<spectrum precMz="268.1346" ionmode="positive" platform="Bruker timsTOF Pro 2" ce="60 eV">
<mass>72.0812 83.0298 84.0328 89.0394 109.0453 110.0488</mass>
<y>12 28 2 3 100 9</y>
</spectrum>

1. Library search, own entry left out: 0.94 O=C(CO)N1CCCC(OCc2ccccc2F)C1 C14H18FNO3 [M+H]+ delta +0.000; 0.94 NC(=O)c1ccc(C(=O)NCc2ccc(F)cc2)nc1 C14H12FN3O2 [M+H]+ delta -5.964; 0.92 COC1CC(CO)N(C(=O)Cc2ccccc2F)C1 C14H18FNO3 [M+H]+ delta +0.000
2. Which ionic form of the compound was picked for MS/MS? [M+H]+
3. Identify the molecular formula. C14H18FNO3
4. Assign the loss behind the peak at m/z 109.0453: C7H13NO3
5. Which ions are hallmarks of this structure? 109.0453 = fluorobenzyl; 72.0812 = valine immonium
6. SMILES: COC(=O)C(NC(=O)Cc1ccc(F)cc1)C(C)C
